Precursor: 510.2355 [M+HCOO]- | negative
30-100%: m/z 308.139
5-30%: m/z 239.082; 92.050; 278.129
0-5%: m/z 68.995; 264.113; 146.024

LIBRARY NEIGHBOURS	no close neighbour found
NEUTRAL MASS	465.2376
FORMULA	C25H31N5O4
FRAGMENTS	308.139 C18H18N3O2-; 278.129 C17H16N3O-; 264.113 C16H14N3O-; 239.082 C14H11N2O2-; 92.050 C6H6N-
SMILES	O=C(NCCN1CCOCC1)Nc1ccc(C(=O)C=Cc2cccc(N3CCOCC3)n2)cc1
INSTRUMENT	Orbitrap ID-X
COLLISION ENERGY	NCE 60%
